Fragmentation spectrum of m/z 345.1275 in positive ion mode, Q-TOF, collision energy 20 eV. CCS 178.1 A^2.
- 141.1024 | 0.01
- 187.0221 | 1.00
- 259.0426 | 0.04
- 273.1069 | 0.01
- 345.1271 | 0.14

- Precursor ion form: [M+H]+
- Which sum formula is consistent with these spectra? C18H20N2O3S
- Identify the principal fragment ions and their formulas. 187.0221 C11H7OS+
- SMILES: N1(C(=O)C(C)O)CCN(C(=O)c2cscc2-c2ccccc2)CC1
